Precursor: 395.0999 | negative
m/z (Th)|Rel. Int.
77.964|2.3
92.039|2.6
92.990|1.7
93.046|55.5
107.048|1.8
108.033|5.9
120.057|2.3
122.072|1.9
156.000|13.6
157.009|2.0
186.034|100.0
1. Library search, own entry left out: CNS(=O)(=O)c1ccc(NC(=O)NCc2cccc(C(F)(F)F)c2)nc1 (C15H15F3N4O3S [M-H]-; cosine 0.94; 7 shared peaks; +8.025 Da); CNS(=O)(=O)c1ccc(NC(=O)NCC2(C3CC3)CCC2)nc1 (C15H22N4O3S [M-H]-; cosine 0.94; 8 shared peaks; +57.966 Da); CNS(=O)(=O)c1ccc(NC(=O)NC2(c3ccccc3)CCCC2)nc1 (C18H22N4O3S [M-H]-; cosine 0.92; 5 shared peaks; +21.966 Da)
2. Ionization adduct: [M-H]-
3. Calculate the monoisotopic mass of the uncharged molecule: 396.1068
4. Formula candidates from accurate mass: C17H18F2N4O3S (+1.0 ppm), C12H22ClN6O5P (-1.5 ppm), C12H18F6N4O2S (+4.3 ppm), C14H28ClF2O4PS (-7.8 ppm), C15H26ClN2O4PS (+8.2 ppm); 190 CHNOPSFCl formulas within 10 ppm
5. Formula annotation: C17H18F2N4O3S
6. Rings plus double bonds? 10
7. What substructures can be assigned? sulfonamide; urea; benzene ring; pyridine; aryl fluoride
8. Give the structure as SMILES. CNS(=O)(=O)c1ccc(NC(=O)NCC2(c3ccc(F)cc3F)CC2)nc1
9. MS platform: Bruker timsTOF Pro 2
10. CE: 40 eV
11. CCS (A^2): 192.2
